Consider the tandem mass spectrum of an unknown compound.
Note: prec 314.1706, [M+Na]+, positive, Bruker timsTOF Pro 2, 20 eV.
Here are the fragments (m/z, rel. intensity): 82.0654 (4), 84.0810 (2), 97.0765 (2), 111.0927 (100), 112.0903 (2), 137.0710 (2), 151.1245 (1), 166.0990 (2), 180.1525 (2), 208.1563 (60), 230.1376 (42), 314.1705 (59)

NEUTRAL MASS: 291.1808
PRECURSOR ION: C13H21N7NaO+
FRAGMENTS: 230.1376 C10H17N5Na+; 208.1563 C10H18N5+; 111.0927 C6H11N2+; 82.0654 C5H8N+
FORMULA: C13H21N7O
SMILES: n1(CCCC)nnnc1CN1CCCC1c1noc(C)n1
NAME: 1-butyl-5-{[2-(5-methyl-1,2,4-oxadiazol-3-yl)pyrrolidin-1-yl]methyl}-1H-1,2,3,4-tetrazole
